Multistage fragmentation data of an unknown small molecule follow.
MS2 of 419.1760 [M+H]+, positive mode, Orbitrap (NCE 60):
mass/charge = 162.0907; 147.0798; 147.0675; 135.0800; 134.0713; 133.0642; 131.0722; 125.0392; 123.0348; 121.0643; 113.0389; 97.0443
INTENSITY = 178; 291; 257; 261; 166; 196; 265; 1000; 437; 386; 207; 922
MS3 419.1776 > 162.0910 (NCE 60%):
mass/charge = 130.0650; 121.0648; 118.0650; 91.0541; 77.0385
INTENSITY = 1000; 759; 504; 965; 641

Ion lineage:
C25H24FN2O3+ -(C15H12FNO2)-> C10H12NO+
{"formula": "C25H23FN2O3", "smiles": "COc1ccc(C(CNC(=O)COc2ccc(F)cc2)c2c[nH]c3ccccc23)cc1", "name": "2-(4-fluorophenoxy)-N-[2-(1H-indol-3-yl)-2-(4-methoxyphenyl)ethyl]acetamide"}
